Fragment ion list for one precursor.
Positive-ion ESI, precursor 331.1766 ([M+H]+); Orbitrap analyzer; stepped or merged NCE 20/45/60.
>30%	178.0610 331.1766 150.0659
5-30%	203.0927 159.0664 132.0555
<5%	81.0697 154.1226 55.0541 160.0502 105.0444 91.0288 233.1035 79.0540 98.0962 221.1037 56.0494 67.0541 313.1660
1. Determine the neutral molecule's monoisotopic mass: 330.1692
2. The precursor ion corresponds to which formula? C17H23N4O3+
3. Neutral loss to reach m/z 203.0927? C7H12O2
4. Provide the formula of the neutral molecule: C17H22N4O3
5. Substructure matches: amide, pyridine, imidazole
6. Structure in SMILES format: C1CN(C(=O)c2ccnc3c2ncn3C)CC2(CCOCC2)CO1
7. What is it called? 11-{3-methyl-3H-imidazo[4,5-b]pyridine-7-carbonyl}-3,8-dioxa-11-azaspiro[5.6]dodecane
